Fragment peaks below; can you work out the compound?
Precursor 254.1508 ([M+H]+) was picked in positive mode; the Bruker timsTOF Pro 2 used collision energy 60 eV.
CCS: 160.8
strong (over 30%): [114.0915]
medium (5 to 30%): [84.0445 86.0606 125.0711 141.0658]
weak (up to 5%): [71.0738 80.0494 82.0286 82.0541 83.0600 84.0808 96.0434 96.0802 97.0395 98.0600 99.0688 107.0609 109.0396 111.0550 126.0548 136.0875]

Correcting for [M+H]+, the parent compound comes out at 254.1508 - 1.0073 = 253.1435 Da.
Accurate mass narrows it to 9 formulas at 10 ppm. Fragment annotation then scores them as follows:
C9H20FN3O4 -1.0 ppm, 56%
C12H19N3O3 +3.5 ppm, 95%
C7H20ClN7O +6.9 ppm, 67%
Fragment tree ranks C12H19N3O3 first (+3.5 ppm, RDBE 5).
Assign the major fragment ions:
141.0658 C6H9N2O2+, loss of C6H11NO
125.0711 C6H9N2O+, loss of C6H11NO2
114.0915 C6H12NO+, loss of C6H8N2O2
109.0396 C5H5N2O+, loss of C7H15NO2
86.0606 C4H8NO+, loss of C8H12N2O2
84.0445 C4H6NO+, loss of C8H14N2O2
Conclusion: 1,3-dimethyl-6-[(3-methylmorpholin-4-yl)methyl]-1,2,3,4-tetrahydropyrimidine-2,4-dione, C12H19N3O3, CC1COCCN1Cc1cc(=O)n(C)c(=O)n1C.
